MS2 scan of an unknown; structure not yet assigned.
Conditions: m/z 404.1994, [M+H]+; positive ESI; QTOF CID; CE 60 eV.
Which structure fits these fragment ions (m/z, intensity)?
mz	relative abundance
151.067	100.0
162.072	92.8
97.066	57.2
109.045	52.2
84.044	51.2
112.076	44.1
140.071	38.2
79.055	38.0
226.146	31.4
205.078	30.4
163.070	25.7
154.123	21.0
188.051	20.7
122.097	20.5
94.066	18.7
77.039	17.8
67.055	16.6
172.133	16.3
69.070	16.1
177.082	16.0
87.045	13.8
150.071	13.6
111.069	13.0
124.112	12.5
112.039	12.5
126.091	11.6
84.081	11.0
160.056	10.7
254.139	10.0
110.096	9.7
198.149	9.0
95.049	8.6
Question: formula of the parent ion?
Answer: C21H27FN3O4+
Question: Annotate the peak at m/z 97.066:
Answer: C6H9O+
Question: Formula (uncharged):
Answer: C21H26FN3O4
Question: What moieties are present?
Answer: amide, benzene ring, morpholine, aryl fluoride
Question: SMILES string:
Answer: C1CC2(CCO1)CN(C(=O)CCc1nc(-c3ccc(F)c(C)c3)no1)CC(C)O2
